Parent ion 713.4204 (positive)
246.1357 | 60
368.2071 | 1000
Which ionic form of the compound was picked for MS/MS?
[2M+Na]+
Neutral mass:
345.2165
Elemental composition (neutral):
C18H27N5O2
Precursor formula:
C36H54N10NaO4+
Which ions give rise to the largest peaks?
246.1357 C12H16N5O+
Identify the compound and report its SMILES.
COC1CC(CNC(=O)C=C2CCCCC2)N(c2cc(N)ncn2)C1
Give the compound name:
N-{[(2R,4R)-1-(6-aminopyrimidin-4-yl)-4-methoxypyrrolidin-2-yl]methyl}-2-cyclohexylideneacetamide
Instrument:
Bruker timsTOF Pro 2
CE:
60 eV
Collision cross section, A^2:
271.9
